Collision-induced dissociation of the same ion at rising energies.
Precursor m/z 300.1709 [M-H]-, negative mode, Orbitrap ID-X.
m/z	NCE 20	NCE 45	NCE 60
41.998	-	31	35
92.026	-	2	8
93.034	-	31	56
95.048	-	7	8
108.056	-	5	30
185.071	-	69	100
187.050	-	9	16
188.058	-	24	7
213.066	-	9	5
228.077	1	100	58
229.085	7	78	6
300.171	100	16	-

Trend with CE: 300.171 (C17H22N3O2-) dominant early, 185.071 (C11H9N2O-) dominant late.
fragments: 229.085 C12H11N3O2-, 228.077 C12H10N3O2-, 185.071 C11H9N2O-, 108.056 C5H6N3-, 93.034 C6H5O-, 41.998 CNO-
formula: C17H23N3O2
smiles: CCCCCOc1ccc(C(=O)Nc2cc(C)nn2C)cc1
name: N-(1,3-dimethyl-1H-pyrazol-5-yl)-4-(pentyloxy)benzamide
